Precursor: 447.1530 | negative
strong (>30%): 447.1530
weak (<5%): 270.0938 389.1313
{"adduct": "[M-H]-", "formula": "C21H28N4O3S2", "rdbe": "10", "smiles": "CC(C)(C)n1nc2c(c1NC(=O)c1ccc(S(=O)(=O)N3CCCCC3)cc1)CSC2", "instrument": "Orbitrap ID-X", "collision_energy": "20% (normalized)"}
